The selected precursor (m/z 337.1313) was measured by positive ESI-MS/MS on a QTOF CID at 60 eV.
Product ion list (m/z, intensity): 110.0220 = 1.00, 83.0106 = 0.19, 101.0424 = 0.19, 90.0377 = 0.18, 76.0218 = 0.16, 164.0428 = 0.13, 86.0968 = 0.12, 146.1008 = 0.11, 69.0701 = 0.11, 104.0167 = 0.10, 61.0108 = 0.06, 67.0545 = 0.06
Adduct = [M+H]+
Formula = C13H19F3N4OS
Smiles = CC(C)C1CN(C(=O)Nc2cnn(CC(F)(F)F)c2)CCS1
